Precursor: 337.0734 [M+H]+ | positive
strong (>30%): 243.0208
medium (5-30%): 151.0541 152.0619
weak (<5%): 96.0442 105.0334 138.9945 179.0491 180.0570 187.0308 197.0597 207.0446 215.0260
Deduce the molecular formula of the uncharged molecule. C19H13ClN2O2. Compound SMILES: O=C(Nc1ccncc1)c1ccccc1C(=O)c1ccc(Cl)cc1. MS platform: Orbitrap ID-X. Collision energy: NCE 60%.
